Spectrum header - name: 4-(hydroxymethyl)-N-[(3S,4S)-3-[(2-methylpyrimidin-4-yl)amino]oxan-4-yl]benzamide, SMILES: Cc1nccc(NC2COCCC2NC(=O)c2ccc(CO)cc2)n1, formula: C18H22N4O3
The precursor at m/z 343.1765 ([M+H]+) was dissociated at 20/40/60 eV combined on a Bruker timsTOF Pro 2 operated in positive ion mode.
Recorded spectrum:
tall, > 30 %: [135.045; 343.177]
medium, 5–30 %: [83.050; 89.039; 107.050; 110.072; 122.072; 136.088; 162.103; 164.082; 192.114; 325.166]
short, ≤ 5 %: [77.039; 95.061; 109.077; 174.103]
